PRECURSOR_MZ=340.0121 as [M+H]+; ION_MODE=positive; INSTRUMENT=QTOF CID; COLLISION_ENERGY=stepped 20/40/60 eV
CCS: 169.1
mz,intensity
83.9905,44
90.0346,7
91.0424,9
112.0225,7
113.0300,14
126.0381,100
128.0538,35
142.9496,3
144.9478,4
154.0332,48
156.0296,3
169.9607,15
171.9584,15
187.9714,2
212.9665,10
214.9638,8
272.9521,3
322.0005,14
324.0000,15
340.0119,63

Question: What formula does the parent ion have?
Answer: C13H15BrN3OS+
Question: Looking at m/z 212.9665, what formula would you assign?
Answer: C7H6BrN2O+
Question: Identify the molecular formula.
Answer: C13H14BrN3OS
Question: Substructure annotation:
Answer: amide, pyridine, thiazole, aryl bromide
Question: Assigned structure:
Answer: Cc1cnc(NC(=O)c2cnc(C(C)C)s2)c(Br)c1
Question: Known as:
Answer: N-(3-bromo-5-methylpyridin-2-yl)-2-(propan-2-yl)-1,3-thiazole-5-carboxamide
